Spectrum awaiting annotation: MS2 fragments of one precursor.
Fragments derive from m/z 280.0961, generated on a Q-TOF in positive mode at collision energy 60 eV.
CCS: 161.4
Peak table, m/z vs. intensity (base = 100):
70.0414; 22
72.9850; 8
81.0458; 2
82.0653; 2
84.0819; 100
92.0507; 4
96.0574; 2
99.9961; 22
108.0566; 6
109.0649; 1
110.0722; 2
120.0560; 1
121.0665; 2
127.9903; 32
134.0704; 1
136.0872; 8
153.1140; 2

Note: [M+H]+ assumed; M = 280.0961 - 1.0073 = 279.0888 Da.
My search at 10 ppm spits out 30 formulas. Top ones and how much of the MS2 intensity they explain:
C12H14ClN5O +0.5 ppm, 100%
C11H14N5O2P +1.1 ppm, 100%
C8H15FN5O3P -3.0 ppm, 100%
C10H13N7OS -5.0 ppm, 100%
The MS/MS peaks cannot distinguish C12H14ClN5O from C11H14N5O2P. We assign C12H14ClN5O (+0.5 ppm error, RDBE 8).
Working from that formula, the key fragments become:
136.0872 C7H10N3+, loss of C5H5ClN2O
127.9903 C5H3ClNO+, loss of C7H12N4
99.9961 C4H3ClN+, loss of C8H12N4O
84.0819 C5H10N+, loss of C7H5ClN4O; tetrahydropyridinium (piperidine type)
70.0414 C2H4N3+, loss of C10H11ClN2O
Each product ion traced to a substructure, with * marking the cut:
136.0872 *CCCCC(*)c1nc[nH]n1
127.9903 *C(=O)c1cc(Cl)c[nH]1
99.9961 *c1cc(Cl)c[nH]1
84.0819 *C1CCCCN1*
Best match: 1-(4-chloro-1H-pyrrole-2-carbonyl)-2-(1H-1,2,4-triazol-3-yl)piperidine (C12H14ClN5O), SMILES O=C(c1cc(Cl)c[nH]1)N1CCCCC1c1nc[nH]n1
